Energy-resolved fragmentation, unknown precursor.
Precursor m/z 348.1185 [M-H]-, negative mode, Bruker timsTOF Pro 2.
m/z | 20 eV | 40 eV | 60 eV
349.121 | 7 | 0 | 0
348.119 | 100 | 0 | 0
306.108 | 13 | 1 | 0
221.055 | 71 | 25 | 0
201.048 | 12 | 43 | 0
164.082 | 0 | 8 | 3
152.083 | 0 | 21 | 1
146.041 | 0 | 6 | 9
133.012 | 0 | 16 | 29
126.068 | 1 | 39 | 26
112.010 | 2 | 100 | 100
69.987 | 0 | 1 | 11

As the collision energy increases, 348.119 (C17H19FN3O2S-) gives way to 112.010 (C4H4N2S-) as the dominant ion.
fragments: 306.108 C15H17FN3OS-, 221.055 C11H10FN2S-, 201.048 C11H9N2S-, 112.010 C4H4N2S-
formula: C17H20FN3O2S
smiles: CC(=O)NC(C)(C)C(=O)Nc1nc(C)c(Cc2ccccc2F)s1
